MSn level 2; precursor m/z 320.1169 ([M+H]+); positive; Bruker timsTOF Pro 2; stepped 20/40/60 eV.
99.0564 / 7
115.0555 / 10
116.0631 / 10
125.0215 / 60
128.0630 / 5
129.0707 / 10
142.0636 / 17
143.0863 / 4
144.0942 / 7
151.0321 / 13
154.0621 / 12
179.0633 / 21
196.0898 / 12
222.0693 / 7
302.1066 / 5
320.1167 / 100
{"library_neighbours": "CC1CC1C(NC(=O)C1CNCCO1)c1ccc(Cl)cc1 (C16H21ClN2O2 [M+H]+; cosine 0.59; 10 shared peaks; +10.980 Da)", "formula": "C16H18ClN3O2", "smiles": "c1ccc(C2CCCCN2C(=O)Cc2nnc(C)o2)cc1Cl", "name": "1-[2-(3-chlorophenyl)piperidin-1-yl]-2-(5-methyl-1,3,4-oxadiazol-2-yl)ethan-1-one"}
